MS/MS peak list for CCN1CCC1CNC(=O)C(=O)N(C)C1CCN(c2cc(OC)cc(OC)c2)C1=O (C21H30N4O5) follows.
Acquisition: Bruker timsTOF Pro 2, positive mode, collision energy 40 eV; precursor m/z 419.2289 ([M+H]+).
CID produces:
# tall (above 30% of base peak)
98.0966 [C6H12N+] / 166.0869 [C9H12NO2+] / 249.1236 [C13H17N2O3+] / 251.1390 [C13H19N2O3+]
# medium (5-30%)
141.1028 [C7H13N2O+] / 180.0653 [C9H10NO3+] / 192.1035 [C11H14NO2+] / 220.0971 [C12H14NO3+] / 233.1286 [C13H17N2O2+] / 277.1181 [C14H17N2O4+]
# short (below 5%)
70.0652 [C4H8N+] / 169.0967 [C8H13N2O2+] / 192.0665 [C10H10NO3+] / 362.1710 [C18H24N3O5+]
CCS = 194.6
